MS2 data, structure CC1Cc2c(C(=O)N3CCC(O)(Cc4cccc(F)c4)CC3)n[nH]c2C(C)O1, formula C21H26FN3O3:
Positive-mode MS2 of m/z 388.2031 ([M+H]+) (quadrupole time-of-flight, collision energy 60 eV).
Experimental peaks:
m/z 77.0398, 34; 109.0459, 67 = C7H6F+; 135.0559, 999 = C7H7N2O+; 147.0616, 29 = C10H8F+; 179.0823, 749
Ion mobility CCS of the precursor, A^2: 197.4
